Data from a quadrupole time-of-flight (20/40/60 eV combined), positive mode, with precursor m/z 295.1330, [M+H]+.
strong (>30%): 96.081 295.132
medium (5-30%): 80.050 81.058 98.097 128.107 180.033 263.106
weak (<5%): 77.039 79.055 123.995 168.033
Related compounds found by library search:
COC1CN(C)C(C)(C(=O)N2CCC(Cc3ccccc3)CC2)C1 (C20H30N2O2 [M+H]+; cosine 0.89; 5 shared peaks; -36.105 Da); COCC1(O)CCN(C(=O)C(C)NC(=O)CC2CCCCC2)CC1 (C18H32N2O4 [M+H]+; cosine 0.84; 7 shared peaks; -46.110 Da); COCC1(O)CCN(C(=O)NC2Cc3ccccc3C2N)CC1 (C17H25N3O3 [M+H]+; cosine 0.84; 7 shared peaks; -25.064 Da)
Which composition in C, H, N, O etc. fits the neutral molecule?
C14H19ClN4O
For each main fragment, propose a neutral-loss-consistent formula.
263.106 C13H16ClN4+; 128.107 C7H14NO+; 96.081 C6H10N+; 81.058 C5H7N+; 80.050 C5H6N+
Inferred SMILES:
COCC1(CNc2nc(C)c(C#N)cc2Cl)CCCN1
Identify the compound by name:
5-chloro-6-({[2-(methoxymethyl)pyrrolidin-2-yl]methyl}amino)-2-methylpyridine-3-carbonitrile
